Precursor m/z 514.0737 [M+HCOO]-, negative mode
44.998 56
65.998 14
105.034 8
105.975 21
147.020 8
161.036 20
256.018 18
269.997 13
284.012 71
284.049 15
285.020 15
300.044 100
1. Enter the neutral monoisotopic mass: 469.0766
2. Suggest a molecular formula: C22H19N3O5S2
3. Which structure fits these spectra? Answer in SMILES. COc1cc2ncn(-c3cc(OCc4ccccc4S(C)(=O)=O)c(C#N)s3)c2cc1OC
4. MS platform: Orbitrap ID-X, MSn scans merged into one pseudo-MS2
5. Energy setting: stepped or merged NCE 15/20/40/60
